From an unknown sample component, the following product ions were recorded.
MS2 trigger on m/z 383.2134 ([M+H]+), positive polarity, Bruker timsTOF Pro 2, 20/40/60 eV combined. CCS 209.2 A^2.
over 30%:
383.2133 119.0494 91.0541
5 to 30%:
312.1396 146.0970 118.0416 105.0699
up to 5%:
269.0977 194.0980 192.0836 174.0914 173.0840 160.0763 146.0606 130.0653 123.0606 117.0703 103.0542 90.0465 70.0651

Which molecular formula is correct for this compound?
C23H27FN2O2
Annotation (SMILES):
Cc1cc(C2CN(C(=O)c3ccc(CN4CCCC4)cc3)CCO2)ccc1F
Q: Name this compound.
2-(4-fluoro-3-methylphenyl)-4-{4-[(pyrrolidin-1-yl)methyl]benzoyl}morpholine
